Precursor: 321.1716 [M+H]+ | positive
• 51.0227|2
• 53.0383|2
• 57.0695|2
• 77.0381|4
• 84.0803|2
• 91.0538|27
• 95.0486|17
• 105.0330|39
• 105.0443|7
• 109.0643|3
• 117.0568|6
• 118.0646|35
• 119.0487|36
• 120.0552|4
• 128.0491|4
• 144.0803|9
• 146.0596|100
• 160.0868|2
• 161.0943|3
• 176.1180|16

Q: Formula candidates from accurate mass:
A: C16H29FOS2 (-0.2 ppm), C19H20N4O (+1.9 ppm), C19H28S2 (+3.4 ppm); 16 CHNOPSFCl formulas within 5 ppm
Q: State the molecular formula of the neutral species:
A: C19H20N4O
Q: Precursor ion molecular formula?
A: C19H21N4O+
Q: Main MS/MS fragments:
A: 146.0596 C9H8NO+; 118.0646 C8H8N+; 91.0538 C7H7+
Q: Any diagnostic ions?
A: 91.0538 = benzyl/tropylium; 77.0381 = phenyl; 57.0695 = butyl cation
Q: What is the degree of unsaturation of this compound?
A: 12
Q: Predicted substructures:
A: amide, benzene ring, imidazole
Q: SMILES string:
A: c1cccc2c1CN(C(=O)c1ccc3nc(C(C)(C)C)cn3n1)C2
Q: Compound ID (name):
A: 2-{2-tert-butylimidazo[1,2-b]pyridazine-6-carbonyl}-2,3-dihydro-1H-isoindole
Q: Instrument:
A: Orbitrap ID-X
Q: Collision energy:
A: NCE 60%
